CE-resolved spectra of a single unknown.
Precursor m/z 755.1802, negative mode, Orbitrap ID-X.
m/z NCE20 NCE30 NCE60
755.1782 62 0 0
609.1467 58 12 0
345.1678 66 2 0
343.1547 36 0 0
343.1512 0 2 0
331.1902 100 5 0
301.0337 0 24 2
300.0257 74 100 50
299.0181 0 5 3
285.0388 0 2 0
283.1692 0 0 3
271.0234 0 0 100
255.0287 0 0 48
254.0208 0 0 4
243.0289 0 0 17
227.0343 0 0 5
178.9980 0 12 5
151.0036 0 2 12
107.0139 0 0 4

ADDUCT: [M-H]-
FORMULA: C36H36O18
CLASS: Flavonoid glycosides
NAME: Variabiloside E
SMILES: C1(O)C(C)OC(OCC2OC(Oc3c(-c4ccc(O)c(O)c4)oc4cc(O)cc(O)c4c3=O)C(O)C(O)C2OC(=O)C=Cc2ccc(O)cc2)C(O)C1O
